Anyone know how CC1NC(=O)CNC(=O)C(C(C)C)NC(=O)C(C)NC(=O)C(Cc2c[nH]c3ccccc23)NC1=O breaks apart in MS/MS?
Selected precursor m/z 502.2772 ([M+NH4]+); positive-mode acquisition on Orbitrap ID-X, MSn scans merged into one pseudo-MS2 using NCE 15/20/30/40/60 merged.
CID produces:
• {72.081, 100} "C4H10N+"
• {159.092, 66} "C10H11N2+"
• {187.087, 49}
• {228.135, 45}
• {258.124, 40}
• {299.172, 45}
• {457.256, 50} "C23H33N6O4+"
• {485.251, 56} "C24H33N6O5+"
